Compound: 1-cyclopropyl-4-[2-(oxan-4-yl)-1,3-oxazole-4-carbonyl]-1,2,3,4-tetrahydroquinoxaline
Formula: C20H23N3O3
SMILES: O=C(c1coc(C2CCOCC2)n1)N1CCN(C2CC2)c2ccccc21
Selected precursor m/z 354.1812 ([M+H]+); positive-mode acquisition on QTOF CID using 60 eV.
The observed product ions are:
94.066 67
106.066 42
118.066 60
122.060 41
130.065 60
131.063 152
132.071 87
144.081 61
145.078 175
158.084 65
159.092 64
173.108 999
